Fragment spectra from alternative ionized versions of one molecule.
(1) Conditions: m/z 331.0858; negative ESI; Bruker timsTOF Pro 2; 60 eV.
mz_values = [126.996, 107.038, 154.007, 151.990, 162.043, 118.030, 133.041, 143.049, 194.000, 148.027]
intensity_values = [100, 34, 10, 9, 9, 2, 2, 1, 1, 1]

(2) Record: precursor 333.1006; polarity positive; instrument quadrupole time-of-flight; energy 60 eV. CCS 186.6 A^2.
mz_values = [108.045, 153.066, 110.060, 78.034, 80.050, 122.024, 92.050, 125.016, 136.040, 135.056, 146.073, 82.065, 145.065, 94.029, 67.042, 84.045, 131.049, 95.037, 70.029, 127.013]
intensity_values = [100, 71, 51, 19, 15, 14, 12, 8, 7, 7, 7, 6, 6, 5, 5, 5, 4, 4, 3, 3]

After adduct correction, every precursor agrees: 332.0931 from 331.0858 as [M-H]-; 332.0933 from 333.1006 as [M+H]+.
- Formula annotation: C17H17ClN2O3
- Label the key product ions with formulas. from the [M+H]+ precursor, 153.066 C7H9N2O2+, 110.060 C6H8NO+, 108.045 C6H6NO+, 80.050 C5H6N+, 78.034 C5H4N+
- What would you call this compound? N-(8-chloro-2,3,4,5-tetrahydro-1-benzoxepin-5-yl)-1-methyl-6-oxo-1,6-dihydropyridine-3-carboxamide
- Please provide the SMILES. Cn1cc(C(=O)NC2CCCOc3cc(Cl)ccc32)ccc1=O
